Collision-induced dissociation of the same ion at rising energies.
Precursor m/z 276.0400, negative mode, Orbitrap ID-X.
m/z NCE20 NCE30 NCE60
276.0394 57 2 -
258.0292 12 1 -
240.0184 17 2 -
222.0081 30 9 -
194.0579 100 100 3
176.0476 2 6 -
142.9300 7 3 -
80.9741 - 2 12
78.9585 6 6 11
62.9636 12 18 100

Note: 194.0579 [C6H13NO4P-] is the top peak at low CE, replaced by 62.9636 [O2P-] once the energy is high.
PRECURSOR_TYPE:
[M-H]-
What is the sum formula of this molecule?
C6H17NO7P2
Enter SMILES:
NCCCCCC(O)(P(=O)(O)O)P(=O)(O)O
What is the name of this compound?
Neridronic acid
